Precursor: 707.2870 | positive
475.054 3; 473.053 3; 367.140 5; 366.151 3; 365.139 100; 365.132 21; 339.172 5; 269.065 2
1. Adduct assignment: [2M+Na]+
2. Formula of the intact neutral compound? C18H19FN4O2
3. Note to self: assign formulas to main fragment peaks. 365.139 C18H19FN4NaO2+
4. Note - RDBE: 11
5. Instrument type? Bruker timsTOF Pro 2
6. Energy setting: 20 eV
7. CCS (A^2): 264.9
